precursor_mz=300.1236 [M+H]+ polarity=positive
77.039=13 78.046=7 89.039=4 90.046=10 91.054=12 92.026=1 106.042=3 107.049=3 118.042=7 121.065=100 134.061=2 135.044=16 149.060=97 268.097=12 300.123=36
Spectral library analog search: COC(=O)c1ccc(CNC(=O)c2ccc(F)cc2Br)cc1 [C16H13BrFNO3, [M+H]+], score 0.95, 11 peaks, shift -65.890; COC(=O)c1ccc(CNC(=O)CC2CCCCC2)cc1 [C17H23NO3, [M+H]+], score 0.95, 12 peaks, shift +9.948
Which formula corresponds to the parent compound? C17H17NO4
Formula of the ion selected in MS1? C17H18NO4+
Identify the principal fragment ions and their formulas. 268.097 C16H14NO3+; 149.060 C9H9O2+; 135.044 C8H7O2+; 121.065 C8H9O+; 77.039 C6H5+
Double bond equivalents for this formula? 10
Structure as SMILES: COC(=O)c1ccc(CNC(=O)c2cccc(OC)c2)cc1
MS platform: Bruker timsTOF Pro 2
Energy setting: stepped 20/40/60 eV
CCS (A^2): 177.2
